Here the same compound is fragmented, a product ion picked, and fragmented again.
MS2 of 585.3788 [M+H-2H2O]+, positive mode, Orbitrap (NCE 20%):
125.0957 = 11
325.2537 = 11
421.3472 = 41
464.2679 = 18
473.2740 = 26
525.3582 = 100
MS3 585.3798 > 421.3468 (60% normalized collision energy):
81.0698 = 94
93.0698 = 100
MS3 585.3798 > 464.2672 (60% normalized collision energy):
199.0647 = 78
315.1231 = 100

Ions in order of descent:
C35H53O7+ -(C5H8O6)-> C30H45O+
1. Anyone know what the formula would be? C35H56O9
2. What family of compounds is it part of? Lipids and lipid-like molecules > Prenol lipids > Triterpenoids
3. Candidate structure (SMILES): C=C(C)C(O)CCC(C)(O)C1(O)CCC2(C)C1C(OC(C)=O)CC1C3(C)CCC(OC(=O)CC(=O)O)C(C)(C)C3CCC12C
4. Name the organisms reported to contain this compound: Betula pendula
